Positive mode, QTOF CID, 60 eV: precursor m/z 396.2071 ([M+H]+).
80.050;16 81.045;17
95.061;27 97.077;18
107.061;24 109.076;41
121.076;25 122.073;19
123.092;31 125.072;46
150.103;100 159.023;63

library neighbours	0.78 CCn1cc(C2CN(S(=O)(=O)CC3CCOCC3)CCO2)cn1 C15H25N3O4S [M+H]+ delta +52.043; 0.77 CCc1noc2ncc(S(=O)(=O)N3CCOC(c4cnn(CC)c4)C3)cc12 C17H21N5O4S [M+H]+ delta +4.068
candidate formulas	C18H29N5O3S (+1.8 ppm), C16H26FN9S (-4.5 ppm), C15H27F2N5O5 (+4.5 ppm); 62 CHNOPSFCl formulas within 10 ppm
formula	C18H29N5O3S
smiles	CCn1cc(C2CN(S(=O)(=O)c3c(C)nn(CC(C)C)c3C)CCO2)cn1
